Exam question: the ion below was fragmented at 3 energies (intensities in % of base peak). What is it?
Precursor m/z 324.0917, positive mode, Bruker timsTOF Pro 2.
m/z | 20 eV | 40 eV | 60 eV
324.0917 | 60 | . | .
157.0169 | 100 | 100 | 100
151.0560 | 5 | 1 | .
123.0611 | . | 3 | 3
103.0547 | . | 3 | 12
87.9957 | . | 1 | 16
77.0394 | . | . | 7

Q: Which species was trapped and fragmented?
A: [M+H]+
Q: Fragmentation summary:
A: 103.0547 C8H7+
Q: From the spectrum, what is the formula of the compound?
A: C15H15ClFN3O2
Q: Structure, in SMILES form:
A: Cc1c(Cl)c(C(=O)NC2COc3ccc(F)cc3C2)nn1C
Q: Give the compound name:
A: 4-chloro-N-(6-fluoro-3,4-dihydro-2H-1-benzopyran-3-yl)-1,5-dimethyl-1H-pyrazole-3-carboxamide
